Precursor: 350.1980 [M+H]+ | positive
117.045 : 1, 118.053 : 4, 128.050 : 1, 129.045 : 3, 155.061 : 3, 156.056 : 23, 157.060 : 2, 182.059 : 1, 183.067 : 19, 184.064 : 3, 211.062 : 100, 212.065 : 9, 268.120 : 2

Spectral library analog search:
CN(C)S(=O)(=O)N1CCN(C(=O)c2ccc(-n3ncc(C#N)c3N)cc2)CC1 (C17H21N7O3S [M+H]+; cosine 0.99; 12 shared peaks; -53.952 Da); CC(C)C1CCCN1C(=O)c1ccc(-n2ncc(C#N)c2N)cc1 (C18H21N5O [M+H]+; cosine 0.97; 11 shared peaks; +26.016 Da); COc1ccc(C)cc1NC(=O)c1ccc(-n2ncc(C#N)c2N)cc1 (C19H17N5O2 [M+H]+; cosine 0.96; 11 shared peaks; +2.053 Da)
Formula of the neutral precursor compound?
C20H23N5O
Q: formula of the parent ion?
C20H24N5O+
Best-matching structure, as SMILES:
N#Cc1cnn(-c2ccc(C(=O)N(C3CCCCC3)C3CC3)cc2)c1N
Instrument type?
Bruker timsTOF Pro 2
Energy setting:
40 eV
Collision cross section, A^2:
193.7
